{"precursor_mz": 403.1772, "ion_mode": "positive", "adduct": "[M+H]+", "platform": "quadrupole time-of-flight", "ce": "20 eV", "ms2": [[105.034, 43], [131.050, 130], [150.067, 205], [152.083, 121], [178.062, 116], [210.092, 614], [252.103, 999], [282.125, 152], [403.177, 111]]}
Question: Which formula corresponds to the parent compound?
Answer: C23H22N4O3
Question: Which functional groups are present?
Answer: amide; benzene ring; pyrimidine
Question: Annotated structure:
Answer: O=C(NC(CC(=O)N1CCc2nc[nH]c(=O)c2C1)c1ccccc1)c1ccccc1
Question: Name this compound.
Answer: N-(3-oxo-3-{4-oxo-3H,4H,5H,6H,7H,8H-pyrido[4,3-d]pyrimidin-6-yl}-1-phenylpropyl)benzamide
